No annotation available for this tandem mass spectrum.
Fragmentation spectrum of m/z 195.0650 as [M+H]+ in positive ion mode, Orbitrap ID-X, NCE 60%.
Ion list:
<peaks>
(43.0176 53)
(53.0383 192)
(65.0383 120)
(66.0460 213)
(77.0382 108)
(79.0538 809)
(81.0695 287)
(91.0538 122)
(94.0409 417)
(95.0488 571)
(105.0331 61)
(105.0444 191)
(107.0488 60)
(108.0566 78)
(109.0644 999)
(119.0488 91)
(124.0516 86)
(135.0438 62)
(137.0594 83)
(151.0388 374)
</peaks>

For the [M+H]+ case the neutral comes to 195.0650 - 1.0073 = 194.0577 Da.
Within 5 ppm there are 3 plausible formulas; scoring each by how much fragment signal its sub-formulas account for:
C8H12F2OS +0.2 ppm, 83%
C10H10O4 -1.0 ppm, 96%
C5H11ClN4O2 +3.5 ppm, 23%
Annotation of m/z 124.0516 as C7H8O2+ requires C10H10O4; C8H12F2OS cannot supply it.
Note: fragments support C10H10O4 best. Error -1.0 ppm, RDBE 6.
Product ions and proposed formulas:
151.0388 C8H7O3+, loss of C2H4O
109.0644 C7H9O+, loss of C3H2O3
95.0488 C6H7O+, loss of C4H4O3
94.0409 C6H6O+, loss of C4H5O3
79.0538 C6H7+, loss of C4H4O4
The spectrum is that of 5,7-Dimethoxyphthalide, C10H10O4, SMILES c12c(cc(OC)cc1OC)COC2=O.
Biosynthetic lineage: Polyketides / Cyclic polyketides / Phthalide derivatives
Reported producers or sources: Helichrysum italicum
